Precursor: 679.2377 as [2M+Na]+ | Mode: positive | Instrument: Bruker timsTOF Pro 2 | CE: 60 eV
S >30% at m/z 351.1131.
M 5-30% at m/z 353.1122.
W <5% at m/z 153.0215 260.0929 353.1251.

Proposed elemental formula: C18H20N2O2S.
